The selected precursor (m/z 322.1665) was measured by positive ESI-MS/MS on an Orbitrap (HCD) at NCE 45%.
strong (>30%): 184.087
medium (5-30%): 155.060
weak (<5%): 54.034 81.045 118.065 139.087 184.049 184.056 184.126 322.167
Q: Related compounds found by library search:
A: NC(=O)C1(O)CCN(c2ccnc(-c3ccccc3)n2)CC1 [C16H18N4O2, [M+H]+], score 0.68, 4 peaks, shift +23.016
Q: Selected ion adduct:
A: [M+H]+
Q: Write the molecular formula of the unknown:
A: C18H19N5O
Q: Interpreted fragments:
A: 184.087 C11H10N3+, 155.060 C10H7N2+, 81.045 C4H5N2+
Q: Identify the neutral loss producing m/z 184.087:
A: C7H10N2O
Q: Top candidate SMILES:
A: COC1(c2ccnn2C)CN(c2ccnc(-c3ccccc3)n2)C1
